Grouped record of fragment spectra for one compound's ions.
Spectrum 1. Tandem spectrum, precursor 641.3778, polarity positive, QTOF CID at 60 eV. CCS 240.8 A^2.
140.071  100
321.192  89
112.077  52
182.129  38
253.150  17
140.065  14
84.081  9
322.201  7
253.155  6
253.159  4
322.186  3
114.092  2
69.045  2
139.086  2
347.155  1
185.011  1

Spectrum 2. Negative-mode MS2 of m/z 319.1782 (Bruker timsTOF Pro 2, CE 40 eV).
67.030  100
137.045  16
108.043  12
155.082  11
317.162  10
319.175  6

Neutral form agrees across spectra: 320.1853 from 641.3778 as [2M+H]+, 320.1855 from 319.1782 as [M-H]-.
Molecular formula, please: C16H24N4O3. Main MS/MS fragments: from the [2M+H]+ precursor, 321.192 C16H25N4O3+, 182.129 C9H16N3O+, 140.071 C7H10NO2+, 112.077 C6H10NO+, 84.081 C5H10N+. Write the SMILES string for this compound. O=C(CN1CCCCC1=O)NC1CC(Cn2ccnc2)CC1O.
